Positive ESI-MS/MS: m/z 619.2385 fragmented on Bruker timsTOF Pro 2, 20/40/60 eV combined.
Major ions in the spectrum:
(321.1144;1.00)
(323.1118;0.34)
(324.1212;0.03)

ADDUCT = [2M+Na]+
FORMULA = C15H20ClFN2O
